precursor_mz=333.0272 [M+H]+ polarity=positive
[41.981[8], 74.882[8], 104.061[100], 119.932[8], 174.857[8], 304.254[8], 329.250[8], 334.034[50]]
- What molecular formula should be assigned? C12H17BrN2O2S
- Groups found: primary amine, sulfonamide, benzene ring, pyrrolidine, aryl bromide
- Structure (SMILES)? Cc1cc(S(=O)(=O)N2CCC(N)C2)c(C)cc1Br
- MS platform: Bruker timsTOF Pro 2
- Which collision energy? 20/40/60 eV combined
- Collision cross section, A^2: 190.7
